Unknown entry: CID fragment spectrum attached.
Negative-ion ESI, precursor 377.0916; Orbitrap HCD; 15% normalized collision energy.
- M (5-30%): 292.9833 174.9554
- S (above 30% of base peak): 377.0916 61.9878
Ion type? [M+Cl]-
Deduce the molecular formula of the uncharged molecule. C13H21F3N2O3S
What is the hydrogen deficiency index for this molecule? 3
Structural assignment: CC(C)NC(=O)CN1CC2C(C(F)(F)F)(CCCS2(=O)=O)C1
